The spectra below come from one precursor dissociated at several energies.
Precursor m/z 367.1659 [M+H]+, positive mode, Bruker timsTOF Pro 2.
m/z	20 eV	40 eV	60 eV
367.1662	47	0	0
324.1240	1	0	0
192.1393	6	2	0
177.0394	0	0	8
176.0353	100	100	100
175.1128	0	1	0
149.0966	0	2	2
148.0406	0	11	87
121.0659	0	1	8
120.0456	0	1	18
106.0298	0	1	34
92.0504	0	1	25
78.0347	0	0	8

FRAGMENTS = 176.0353 C9H6NO3+; 148.0406 C8H6NO2+; 120.0456 C7H6NO+; 106.0298 C6H4NO+; 92.0504 C6H6N+
FORMULA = C21H22N2O4
SMILES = C1(C)Cc2cc(OC)ccc2C(C)N1C(=O)c1ccc2c(c1)OCC(=O)N2
